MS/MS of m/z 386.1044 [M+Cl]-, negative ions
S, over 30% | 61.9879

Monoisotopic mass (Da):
351.1350
Possible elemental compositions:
C17H22ClN3O3 (+0.1 ppm), C12H25ClF3N3OS (-2.6 ppm), C13H20F3N5OS (+2.7 ppm), C13H23F2N5S2 (-3.7 ppm), C9H20F3N5O6 (-4.5 ppm); 30 CHNOPSFCl formulas within 5 ppm
Elemental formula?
C17H22ClN3O3
Output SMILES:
NC(=O)C1CN(C(=O)NCC2(c3ccc(Cl)cc3)CCC2)CCO1
Instrument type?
Orbitrap ID-X
Collision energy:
60% (normalized)
